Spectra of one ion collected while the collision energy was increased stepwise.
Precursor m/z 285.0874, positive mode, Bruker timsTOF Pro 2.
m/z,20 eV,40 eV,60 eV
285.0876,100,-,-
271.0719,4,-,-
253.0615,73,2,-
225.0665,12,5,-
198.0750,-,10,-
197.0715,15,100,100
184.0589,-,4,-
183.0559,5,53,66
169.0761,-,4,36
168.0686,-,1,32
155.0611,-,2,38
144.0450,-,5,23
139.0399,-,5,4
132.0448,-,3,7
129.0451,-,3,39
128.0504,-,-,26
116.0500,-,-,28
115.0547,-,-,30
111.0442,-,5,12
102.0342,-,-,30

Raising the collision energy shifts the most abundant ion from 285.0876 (C15H13N2O4+) to 197.0715 (C12H9N2O+).
adduct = [M+H]+
fragments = 253.0615 C14H9N2O3+, 225.0665 C13H9N2O2+, 197.0715 C12H9N2O+, 144.0450 C9H6NO+, 129.0451 C8H5N2+, 111.0442 C6H7O2+
formula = C15H12N2O4
smiles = COC(=O)c1ccc(Cc2nc3ccccc3c(=O)[nH]2)o1
name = methyl 5-[(4-oxo-3,4-dihydroquinazolin-2-yl)methyl]furan-2-carboxylate
